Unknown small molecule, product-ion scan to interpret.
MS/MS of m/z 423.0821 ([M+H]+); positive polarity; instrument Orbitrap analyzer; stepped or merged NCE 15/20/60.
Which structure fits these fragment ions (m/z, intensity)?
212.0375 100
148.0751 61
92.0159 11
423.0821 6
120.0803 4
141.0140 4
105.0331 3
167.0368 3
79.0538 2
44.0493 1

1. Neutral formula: C19H16F2N2O5S
2. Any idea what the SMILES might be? CN(C)S(=O)(=O)c1ccc(C(=O)OCc2cc(-c3ccc(F)cc3F)on2)cc1
